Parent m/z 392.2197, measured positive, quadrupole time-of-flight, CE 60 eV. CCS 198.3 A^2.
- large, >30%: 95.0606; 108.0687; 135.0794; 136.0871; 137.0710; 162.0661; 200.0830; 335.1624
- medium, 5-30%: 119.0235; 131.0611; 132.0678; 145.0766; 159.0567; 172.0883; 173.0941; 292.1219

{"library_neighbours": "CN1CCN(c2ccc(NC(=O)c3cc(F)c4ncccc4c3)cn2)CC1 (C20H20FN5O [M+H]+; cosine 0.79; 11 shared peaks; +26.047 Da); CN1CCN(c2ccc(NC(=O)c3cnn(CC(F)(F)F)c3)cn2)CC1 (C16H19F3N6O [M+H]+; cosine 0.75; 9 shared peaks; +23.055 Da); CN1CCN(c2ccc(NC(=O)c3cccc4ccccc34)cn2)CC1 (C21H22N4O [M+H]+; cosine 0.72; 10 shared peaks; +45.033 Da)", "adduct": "[M+H]+", "formula": "C21H25N7O", "fragments": "335.1624 C18H19N6O+, 200.0830 C11H10N3O+, 162.0661 C8H8N3O+, 136.0871 C7H10N3+, 95.0606 C5H7N2+", "smiles": "Cc1cc(C)n(-c2ccc(C(=O)Nc3ccc(N4CCN(C)CC4)nc3)cn2)n1"}
